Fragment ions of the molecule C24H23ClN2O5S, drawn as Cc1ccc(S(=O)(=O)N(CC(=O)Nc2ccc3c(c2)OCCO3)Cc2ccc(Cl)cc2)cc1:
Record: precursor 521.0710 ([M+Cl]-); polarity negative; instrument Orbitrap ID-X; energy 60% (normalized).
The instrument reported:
++ [5-30%]: 63.9618, 91.0547
+++ [30-100%]: 155.0164
